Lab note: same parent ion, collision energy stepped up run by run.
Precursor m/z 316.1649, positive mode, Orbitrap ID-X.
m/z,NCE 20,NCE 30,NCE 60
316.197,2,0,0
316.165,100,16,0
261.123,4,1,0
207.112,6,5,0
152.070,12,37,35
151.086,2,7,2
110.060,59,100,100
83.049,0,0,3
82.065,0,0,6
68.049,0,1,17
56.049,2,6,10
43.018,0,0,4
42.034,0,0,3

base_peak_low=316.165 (C17H22N3O3+); base_peak_high=110.060 (C6H8NO+)
ADDUCT	[M+H]+
FRAGMENTS	152.070 C8H10NO2+; 110.060 C6H8NO+; 68.049 C4H6N+; 56.049 C3H6N+
FORMULA	C17H21N3O3
SMILES	Cc1cc(OC2CN(C(=O)CCc3c(C)noc3C)C2)ccn1
